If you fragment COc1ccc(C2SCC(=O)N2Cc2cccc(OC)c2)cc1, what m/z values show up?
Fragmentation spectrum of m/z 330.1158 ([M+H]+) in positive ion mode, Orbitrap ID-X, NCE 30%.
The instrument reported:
121.0643  1.00 <C8H9O+>; 136.0752  0.39 <C8H10NO+>
256.1331  0.12 <C16H18NO2+>; 102.0003  0.10 <C3H4NOS+>
151.0208  0.06 <C8H7OS+>; 167.0520  0.03 <C9H11OS+>
222.0585  0.02 <C11H12NO2S+>
